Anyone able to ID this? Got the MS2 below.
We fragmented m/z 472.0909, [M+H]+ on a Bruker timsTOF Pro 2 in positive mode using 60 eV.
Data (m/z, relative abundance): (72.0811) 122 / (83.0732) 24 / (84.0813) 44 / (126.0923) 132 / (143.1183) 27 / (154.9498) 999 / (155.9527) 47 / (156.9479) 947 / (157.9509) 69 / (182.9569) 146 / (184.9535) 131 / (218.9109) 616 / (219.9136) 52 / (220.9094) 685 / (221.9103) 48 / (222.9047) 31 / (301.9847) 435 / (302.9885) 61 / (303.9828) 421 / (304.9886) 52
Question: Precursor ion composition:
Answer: C19H27BrN3O4S+
Question: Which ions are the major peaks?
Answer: 301.9847 C11H13BrNO2S+; 218.9109 C6H4BrO2S+; 154.9498 C6H4Br+
Question: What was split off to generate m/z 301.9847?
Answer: C8H14N2O2
Question: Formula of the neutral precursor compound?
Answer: C19H26BrN3O4S
Question: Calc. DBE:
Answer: 8
Question: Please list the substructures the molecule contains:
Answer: amide; sulfonamide; benzene ring; piperidine; pyrrolidine; aryl bromide
Question: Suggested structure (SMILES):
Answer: O=C(NCCC(=O)N1CCCC1)C1CCCCN1S(=O)(=O)c1ccc(Br)cc1
